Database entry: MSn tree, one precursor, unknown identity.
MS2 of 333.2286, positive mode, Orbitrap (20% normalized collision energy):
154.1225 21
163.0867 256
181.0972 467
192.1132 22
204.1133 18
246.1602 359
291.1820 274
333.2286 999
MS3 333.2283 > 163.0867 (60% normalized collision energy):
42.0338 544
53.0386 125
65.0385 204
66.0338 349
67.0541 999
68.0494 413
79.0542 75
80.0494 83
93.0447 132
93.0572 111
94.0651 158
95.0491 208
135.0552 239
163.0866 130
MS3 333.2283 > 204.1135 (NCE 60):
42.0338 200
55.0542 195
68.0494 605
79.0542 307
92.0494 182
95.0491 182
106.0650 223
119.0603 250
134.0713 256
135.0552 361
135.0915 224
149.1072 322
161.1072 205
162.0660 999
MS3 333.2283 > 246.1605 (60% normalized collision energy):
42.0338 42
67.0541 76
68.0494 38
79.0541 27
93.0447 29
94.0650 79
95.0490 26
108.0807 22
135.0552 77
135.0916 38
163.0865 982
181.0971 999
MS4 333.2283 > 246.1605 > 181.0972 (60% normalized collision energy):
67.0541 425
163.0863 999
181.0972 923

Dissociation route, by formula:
C18H29N4O2+ -(C9H18N2O)-> C9H11N2O+
C18H29N4O2+ -(C7H15NO)-> C11H14N3O+
C18H29N4O2+ -(C4H9NO)-> C14H20N3O+
1. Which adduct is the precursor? [M+H]+
2. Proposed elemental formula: C18H28N4O2
3. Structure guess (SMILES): CC1CN(C(=O)c2nn(C)c3c2CCCC3)CC1N1CCOCC1
